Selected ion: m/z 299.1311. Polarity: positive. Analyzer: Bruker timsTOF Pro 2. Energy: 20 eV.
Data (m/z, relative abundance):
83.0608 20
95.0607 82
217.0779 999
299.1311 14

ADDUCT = [M+H]+
FORMULA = C16H15FN4O
PRECURSOR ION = C16H16FN4O+
SMILES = Cn1cc(CNc2ccc(Oc3ccc(F)cc3)cn2)cn1
